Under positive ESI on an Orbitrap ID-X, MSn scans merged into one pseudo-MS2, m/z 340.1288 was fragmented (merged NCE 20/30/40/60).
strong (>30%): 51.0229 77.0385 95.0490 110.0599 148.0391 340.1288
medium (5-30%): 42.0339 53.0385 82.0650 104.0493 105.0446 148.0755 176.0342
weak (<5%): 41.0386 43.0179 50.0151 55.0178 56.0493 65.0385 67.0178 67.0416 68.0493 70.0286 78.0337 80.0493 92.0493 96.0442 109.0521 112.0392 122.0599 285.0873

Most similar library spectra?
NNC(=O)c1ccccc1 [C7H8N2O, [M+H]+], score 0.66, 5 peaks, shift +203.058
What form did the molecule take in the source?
[M+H]+
Neutral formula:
C18H17N3O4
Major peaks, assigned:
176.0342 C9H6NO3+, 148.0755 C9H10NO+, 148.0391 C8H6NO2+, 110.0599 C6H8NO+, 104.0493 C7H6N+, 82.0650 C5H8N+, 77.0385 C6H5+, 42.0339 C2H4N+
Motif-indicating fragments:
77.0385 = phenyl
Enter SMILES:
Cc1cc(OC2CN(C(=O)Cn3c(=O)oc4ccccc43)C2)ccn1
